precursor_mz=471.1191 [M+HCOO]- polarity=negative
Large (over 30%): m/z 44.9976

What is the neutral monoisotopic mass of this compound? 426.1207
Anyone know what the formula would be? C20H19ClN6O3
Structure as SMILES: Cn1c(=O)c(C(=O)N2CCN(c3ccccn3)CC2)nn(-c2ccc(Cl)cc2)c1=O
Instrument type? Orbitrap ID-X
Which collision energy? 60% (normalized)
